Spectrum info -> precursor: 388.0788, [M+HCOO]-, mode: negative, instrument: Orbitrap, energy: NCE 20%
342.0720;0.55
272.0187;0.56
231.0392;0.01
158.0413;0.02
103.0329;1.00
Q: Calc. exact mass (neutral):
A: 343.0802
Q: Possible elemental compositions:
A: C14H15F2N3O3S (+1.1 ppm), C11H19ClF5NOS (+2.9 ppm), C13H20ClF2NO3S (-4.2 ppm); 48 CHNOPSFCl formulas within 5 ppm
Q: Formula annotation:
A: C14H15F2N3O3S
Q: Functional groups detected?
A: amide; lactam; thioether; benzene ring
Q: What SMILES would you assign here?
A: c1(NC(=O)CC2SC(=NC)N(C)C2=O)ccc(OC(F)F)cc1
